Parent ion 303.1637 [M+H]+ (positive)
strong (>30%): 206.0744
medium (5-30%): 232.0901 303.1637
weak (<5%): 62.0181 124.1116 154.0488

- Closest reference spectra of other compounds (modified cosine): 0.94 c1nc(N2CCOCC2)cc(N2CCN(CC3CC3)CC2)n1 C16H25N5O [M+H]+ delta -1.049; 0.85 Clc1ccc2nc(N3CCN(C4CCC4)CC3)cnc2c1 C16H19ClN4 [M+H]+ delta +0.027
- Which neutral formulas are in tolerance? C16H22N4S (-0.3 ppm), C15H24ClFN2O (+1.0 ppm), C17H28Cl2 (-1.3 ppm), C14H24FN2O2P (+1.6 ppm), C18H23ClN2 (+4.8 ppm); 11 CHNOPSFCl formulas within 5 ppm
- what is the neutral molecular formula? C16H22N4S
- Degree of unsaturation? 8
- Propose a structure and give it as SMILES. CCc1cc2c(N3CCN(C4CCC4)CC3)ncnc2s1
- What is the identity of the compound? 1-cyclobutyl-4-{6-ethylthieno[2,3-d]pyrimidin-4-yl}piperazine
- Instrument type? Orbitrap ID-X
- Energy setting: 30% (normalized)
